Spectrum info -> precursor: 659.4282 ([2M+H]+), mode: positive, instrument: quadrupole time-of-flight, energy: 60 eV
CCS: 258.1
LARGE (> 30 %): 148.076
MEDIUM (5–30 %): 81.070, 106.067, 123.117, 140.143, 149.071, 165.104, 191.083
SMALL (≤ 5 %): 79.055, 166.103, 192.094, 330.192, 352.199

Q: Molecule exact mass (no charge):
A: 329.2103
Q: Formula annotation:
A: C19H27N3O2
Q: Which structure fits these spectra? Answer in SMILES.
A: N(C(C)=O)c1cccc(CNC(=O)NC(C)C2CC3CCC2C3)c1
Q: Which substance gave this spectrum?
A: N-[3-({[(1-{bicyclo[2.2.1]heptan-2-yl}ethyl)carbamoyl]amino}methyl)phenyl]acetamide
